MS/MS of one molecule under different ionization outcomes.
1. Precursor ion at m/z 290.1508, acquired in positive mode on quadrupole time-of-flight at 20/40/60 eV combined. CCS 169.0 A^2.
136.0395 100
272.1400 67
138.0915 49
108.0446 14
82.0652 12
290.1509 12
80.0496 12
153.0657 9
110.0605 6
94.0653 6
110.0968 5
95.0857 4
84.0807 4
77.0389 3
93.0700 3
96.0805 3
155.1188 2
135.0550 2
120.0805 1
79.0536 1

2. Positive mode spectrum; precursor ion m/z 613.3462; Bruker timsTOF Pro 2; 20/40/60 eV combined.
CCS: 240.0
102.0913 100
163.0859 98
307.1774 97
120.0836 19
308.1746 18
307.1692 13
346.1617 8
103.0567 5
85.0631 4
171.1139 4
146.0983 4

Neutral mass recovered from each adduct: 306.1701 from 290.1508 as [M+H-NH3]+, 306.1695 from 613.3462 as [2M+H]+.
Give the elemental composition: C15H22N4O3. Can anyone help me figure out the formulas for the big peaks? from the [2M+H]+ precursor, 120.0836 C8H10N+, 103.0567 C8H7+. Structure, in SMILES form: c1(C(C)NC(=O)NCC2CCCO2)ccc(NC(N)=O)cc1.
